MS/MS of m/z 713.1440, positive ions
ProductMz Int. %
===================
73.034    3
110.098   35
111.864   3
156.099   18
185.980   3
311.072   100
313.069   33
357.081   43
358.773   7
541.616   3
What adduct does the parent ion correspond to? [2M+H]+
What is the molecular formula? C16H18Cl2N2O3
Best-matching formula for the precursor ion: C32H37Cl4N4O6+
Inferred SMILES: CC1(C(=O)O)CCN(C2CCN(c3ccc(Cl)cc3Cl)C2=O)C1
Name: 1'-(2,4-dichlorophenyl)-3-methyl-2'-oxo-[1,3'-bipyrrolidine]-3-carboxylic acid
Which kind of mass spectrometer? Bruker timsTOF Pro 2
CE: 60 eV
CCS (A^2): 264.2
